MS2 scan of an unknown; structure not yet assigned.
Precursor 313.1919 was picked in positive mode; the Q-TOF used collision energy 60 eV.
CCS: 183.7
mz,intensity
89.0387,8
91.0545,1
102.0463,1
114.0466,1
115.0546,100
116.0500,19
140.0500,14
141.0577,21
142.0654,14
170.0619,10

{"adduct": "[M+H]+", "formula": "C19H24N2O2", "smiles": "CC(C)C1(CO)CCN(C(=O)c2ccc(C3(C#N)CC3)cc2)C1"}
